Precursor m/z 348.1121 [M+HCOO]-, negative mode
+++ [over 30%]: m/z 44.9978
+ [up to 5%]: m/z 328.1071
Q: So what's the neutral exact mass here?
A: 303.1138
Q: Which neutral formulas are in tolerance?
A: C16H18ClN3O (+0.2 ppm), C15H18N3O2P (+0.8 ppm), C14H17N5OS (-4.9 ppm); 16 CHNOPSFCl formulas within 5 ppm
Q: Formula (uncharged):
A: C16H18ClN3O
Q: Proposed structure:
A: Cn1cc(C2CC2C(=O)NCCc2ccc(Cl)cc2)cn1
Q: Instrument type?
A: Orbitrap ID-X
Q: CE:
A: merged NCE 15/20/60
